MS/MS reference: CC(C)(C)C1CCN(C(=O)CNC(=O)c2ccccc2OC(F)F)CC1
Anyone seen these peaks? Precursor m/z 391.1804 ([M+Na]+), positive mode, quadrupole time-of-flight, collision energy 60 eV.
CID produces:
70.066/14 <C4H8N+>, 72.081/3 <C4H10N+>, 81.041/3 <C2H6N2Na+>, 97.103/7 <C7H13+>, 98.097/6 <C6H12N+>, 106.029/3 <C6H4NO+>
121.030/19, 140.143/100 <C9H18N+>, 141.151/2 <C9H19N+>, 154.160/50 <C10H20N+>, 182.149/6
CCS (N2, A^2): 196.3
